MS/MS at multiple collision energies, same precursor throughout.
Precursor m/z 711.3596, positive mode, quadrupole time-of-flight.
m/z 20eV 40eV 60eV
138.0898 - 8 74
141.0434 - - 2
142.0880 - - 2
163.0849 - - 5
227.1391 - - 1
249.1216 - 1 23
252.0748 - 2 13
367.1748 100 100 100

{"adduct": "[2M+Na]+", "fragments": "367.1748 C18H24N4NaO3+, 252.0748 C12H11N3NaO2+, 138.0898 C6H13NNaO+", "formula": "C18H24N4O3", "smiles": "CC(CNC(=O)N1CCC(C)C1CO)c1nc(-c2ccccc2)no1"}
